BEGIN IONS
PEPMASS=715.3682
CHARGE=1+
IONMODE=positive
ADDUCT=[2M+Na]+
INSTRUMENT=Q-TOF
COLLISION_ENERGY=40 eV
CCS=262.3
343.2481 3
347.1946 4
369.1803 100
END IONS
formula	C19H26N2O4
